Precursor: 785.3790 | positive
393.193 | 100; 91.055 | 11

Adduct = [2M+H]+
Formula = C22H24N4O3
Fragments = 393.193 C22H25N4O3+, 91.055 C7H7+
Diagnostic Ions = 91.055 = benzyl/tropylium
Groups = amide, tertiary amine, benzene ring, piperazine, pyrimidine
Smiles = CCn1c(=O)[nH]c2cc(C(=O)N3CCN(Cc4ccccc4)CC3)ccc2c1=O
Instrument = Bruker timsTOF Pro 2
Collision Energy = stepped 20/40/60 eV
Ccs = 289.8
